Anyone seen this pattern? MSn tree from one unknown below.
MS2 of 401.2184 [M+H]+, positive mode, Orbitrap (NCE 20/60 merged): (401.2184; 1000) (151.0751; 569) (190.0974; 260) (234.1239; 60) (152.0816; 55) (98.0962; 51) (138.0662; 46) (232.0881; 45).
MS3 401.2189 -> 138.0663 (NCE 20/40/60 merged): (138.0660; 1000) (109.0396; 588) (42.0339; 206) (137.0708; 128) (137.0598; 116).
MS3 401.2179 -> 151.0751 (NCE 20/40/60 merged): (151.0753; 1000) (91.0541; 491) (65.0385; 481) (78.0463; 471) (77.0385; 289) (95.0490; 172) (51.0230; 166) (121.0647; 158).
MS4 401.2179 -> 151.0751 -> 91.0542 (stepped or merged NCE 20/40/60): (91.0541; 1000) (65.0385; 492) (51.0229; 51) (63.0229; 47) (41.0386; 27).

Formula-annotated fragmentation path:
C21H29N4O4+ -(C15H21NO3)-> C6H8N3O+
C21H29N4O4+ -(C12H18N4O2)-> C9H11O2+ -(C2H4O2)-> C7H7+
Question: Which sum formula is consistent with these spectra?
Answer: C21H28N4O4
Question: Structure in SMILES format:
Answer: COc1cc(CNC(=O)CC2CCN(c3ccnc(OC)n3)CC2)cc(OC)c1
Question: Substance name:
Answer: N-[(3,5-DIMETHOXYPHENYL)METHYL]-2-[1-(2-METHOXYPYRIMIDIN-4-YL)PIPERIDIN-4-YL]ACETAMIDE
